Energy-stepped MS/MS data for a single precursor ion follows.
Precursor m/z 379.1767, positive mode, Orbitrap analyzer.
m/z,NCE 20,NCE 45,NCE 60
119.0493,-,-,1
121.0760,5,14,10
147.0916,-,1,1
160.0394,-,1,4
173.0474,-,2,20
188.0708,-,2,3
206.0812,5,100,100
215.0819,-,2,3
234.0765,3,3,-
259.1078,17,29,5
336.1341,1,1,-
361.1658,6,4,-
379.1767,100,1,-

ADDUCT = [M+H]+
FRAGMENTS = 259.1078 C14H15N2O3+; 173.0474 C10H7NO2+; 121.0760 C7H9N2+
FORMULA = C21H22N4O3
SMILES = n1ccccc1N1CCN(C(=O)c2cc(OC)c3cc(OC)ccc3n2)CC1
